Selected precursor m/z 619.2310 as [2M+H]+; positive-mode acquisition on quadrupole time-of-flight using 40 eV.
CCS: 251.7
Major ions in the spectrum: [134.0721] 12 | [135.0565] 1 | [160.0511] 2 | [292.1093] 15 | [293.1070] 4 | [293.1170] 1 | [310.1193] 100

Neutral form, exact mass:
309.1113
Precursor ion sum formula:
C34H31N6O6+
Peak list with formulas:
310.1193 C17H16N3O3+, 292.1093 C17H14N3O2+, 134.0721 C7H8N3+
Label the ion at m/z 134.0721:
C7H8N3+
Q: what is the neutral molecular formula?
C17H15N3O3
Anyone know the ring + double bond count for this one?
12
Anyone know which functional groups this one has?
carboxylic acid, amide, benzene ring, imidazole
Annotation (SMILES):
O=C(CCc1ccccc1C(=O)O)Nc1nc2ccccc2[nH]1
